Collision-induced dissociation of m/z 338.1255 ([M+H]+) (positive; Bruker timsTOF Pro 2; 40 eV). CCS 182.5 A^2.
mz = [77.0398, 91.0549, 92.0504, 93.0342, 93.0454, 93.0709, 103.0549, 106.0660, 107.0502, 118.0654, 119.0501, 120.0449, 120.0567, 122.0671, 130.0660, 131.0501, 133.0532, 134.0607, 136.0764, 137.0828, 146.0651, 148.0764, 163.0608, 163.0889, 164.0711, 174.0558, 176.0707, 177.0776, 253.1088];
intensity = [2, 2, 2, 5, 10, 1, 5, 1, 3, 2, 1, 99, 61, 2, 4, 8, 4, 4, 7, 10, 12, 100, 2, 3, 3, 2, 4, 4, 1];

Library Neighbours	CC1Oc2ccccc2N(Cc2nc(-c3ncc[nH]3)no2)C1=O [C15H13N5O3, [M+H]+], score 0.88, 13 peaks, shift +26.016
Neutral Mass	337.1175
Candidate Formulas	C11H20ClF4N3O2 (+0.6 ppm), C17H15N5O3 (+2.2 ppm), C9H16F5N5O3 (+2.6 ppm), C15H14F3N5O (+9.4 ppm); 59 CHNOPSFCl formulas within 10 ppm
Formula	C17H15N5O3
Fragments	176.0707 C10H10NO2+; 148.0764 C9H10NO+; 136.0764 C8H10NO+; 131.0501 C9H7O+; 120.0449 C7H6NO+; 103.0549 C8H7+; 93.0454 C5H5N2+; 93.0342 C6H5O+
Rdbe	13
Smiles	Cc1ccnc(-c2noc(CN3C(=O)C(C)Oc4ccccc43)n2)n1
